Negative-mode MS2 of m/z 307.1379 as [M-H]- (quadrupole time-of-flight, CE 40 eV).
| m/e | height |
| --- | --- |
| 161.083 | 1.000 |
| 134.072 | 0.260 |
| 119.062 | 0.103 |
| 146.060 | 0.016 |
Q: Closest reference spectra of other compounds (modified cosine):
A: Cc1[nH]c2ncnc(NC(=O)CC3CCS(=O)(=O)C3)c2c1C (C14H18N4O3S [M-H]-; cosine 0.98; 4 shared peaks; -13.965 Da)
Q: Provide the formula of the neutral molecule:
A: C15H18F2N4O
Q: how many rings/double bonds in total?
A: 8
Q: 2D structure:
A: Cc1[nH]c2ncnc(NC(=O)C3CCC(F)(F)CC3)c2c1C
